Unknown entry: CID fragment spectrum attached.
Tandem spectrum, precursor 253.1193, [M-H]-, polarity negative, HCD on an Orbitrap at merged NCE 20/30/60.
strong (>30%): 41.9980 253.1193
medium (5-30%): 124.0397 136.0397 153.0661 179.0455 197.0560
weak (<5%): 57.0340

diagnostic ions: 41.9980 = cyanate
formula: C12H18N2O4
smiles: CC(C)(C)OC(=O)N1CC2(CC(=O)CC(=O)N2)C1
